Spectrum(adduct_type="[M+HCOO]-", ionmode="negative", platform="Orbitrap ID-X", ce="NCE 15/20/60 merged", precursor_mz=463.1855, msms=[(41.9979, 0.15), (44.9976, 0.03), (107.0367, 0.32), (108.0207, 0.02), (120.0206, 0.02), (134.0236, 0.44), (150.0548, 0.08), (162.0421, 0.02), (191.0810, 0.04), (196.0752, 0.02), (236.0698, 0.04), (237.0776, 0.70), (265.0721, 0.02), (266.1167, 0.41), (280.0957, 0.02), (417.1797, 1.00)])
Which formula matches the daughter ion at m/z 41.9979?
CNO-
Provide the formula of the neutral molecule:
C25H26N2O4
Structure, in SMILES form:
CCOc1ccc(NC(=O)C(Cc2ccccc2)NC(=O)c2ccc(OC)cc2)cc1
